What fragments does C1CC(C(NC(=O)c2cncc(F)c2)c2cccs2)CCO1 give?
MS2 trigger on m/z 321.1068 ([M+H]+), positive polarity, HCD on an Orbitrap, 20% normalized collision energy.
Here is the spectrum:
83.0488 208 C5H7O+
97.0103 97 C5H5S+
129.0696 27
135.0260 550 C8H7S+
137.0417 498 C8H9S+
141.0456 339 C6H6FN2O+
151.0573 44 C9H11S+
163.0574 501 C10H11S+
181.0681 403 C10H13OS+
196.0790 45 C10H14NOS+
204.1019 140 C12H14NO2+
237.1036 33 C12H14FN2O2+
248.0919 462
266.1027 32
321.1071 999 C16H18FN2O2S+
